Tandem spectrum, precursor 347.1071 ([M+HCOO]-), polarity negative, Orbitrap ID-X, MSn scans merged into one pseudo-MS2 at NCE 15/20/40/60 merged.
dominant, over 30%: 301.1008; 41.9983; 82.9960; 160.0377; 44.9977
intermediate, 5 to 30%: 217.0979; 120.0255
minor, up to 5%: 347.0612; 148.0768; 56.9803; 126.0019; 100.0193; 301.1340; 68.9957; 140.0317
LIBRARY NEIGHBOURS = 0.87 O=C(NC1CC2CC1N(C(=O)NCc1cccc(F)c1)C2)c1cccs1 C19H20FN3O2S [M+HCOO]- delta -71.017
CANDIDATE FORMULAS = C16H18N2O2S (0.0 ppm), C11H21F3N2S2 (-3.1 ppm), C13H16F2N2O4 (+3.6 ppm); 23 CHNOPSFCl formulas within 5 ppm
FORMULA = C16H18N2O2S
FRAGMENTS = 301.1008 C16H17N2O2S-, 217.0979 C12H13N2O2-, 82.9960 C4H3S-, 41.9983 CNO-
DIAGNOSTIC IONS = 41.9983 = cyanate
SMILES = Cc1ccc(C(=O)NCCNC(=O)c2cccs2)cc1C
